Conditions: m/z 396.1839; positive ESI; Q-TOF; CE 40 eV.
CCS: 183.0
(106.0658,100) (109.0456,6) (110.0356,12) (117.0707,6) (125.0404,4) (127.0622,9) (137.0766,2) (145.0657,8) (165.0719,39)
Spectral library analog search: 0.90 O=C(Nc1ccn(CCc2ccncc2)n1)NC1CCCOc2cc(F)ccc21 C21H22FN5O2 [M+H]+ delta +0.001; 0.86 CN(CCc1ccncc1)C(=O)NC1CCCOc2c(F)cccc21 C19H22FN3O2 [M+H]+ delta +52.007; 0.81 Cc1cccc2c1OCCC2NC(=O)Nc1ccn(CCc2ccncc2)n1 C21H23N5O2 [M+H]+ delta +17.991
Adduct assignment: [M+H]+
Molecule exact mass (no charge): 395.1758
Formulas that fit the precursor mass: C21H22FN5O2 (+2.2 ppm), C15H30ClF4N3S (-4.8 ppm), C10H28ClF2N9OS (-7.1 ppm); 85 CHNOPSFCl formulas within 10 ppm
Elemental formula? C21H22FN5O2
What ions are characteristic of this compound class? 109.0456 = fluorobenzyl
Structure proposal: O=C(Nc1ccn(CCc2ccncc2)n1)NC1CCCOc2c(F)cccc21
Which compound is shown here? 1-(9-fluoro-2,3,4,5-tetrahydro-1-benzoxepin-5-yl)-3-{1-[2-(pyridin-4-yl)ethyl]-1H-pyrazol-3-yl}urea
